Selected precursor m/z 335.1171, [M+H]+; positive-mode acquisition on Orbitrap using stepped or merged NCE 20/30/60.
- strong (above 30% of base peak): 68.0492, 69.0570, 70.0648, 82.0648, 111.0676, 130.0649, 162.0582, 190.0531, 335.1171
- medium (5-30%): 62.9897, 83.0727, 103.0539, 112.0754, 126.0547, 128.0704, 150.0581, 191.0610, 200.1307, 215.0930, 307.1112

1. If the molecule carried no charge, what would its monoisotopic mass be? 334.1100
2. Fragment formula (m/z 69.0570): C4H7N+
3. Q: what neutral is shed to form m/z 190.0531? C8H7N3
4. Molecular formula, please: C15H18N4O3S
5. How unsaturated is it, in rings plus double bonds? 9
6. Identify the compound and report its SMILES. CS(=O)(=O)C1CCN(C(=O)Cn2cc(-c3ccccc3)nn2)C1
